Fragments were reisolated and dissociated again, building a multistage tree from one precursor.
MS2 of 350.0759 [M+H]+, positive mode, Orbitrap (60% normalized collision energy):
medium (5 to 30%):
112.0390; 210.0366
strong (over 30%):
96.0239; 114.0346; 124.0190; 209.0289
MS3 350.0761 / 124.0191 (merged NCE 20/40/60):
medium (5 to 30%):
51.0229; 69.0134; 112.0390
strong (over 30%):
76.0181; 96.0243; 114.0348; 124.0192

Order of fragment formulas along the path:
C19H13FN3OS+, minus C13H10N2S gives C6H3FNO+
Elemental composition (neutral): C19H12FN3OS. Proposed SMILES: O=C(Nc1ccccc1-c1nc2ccccc2s1)c1ccnc(F)c1.
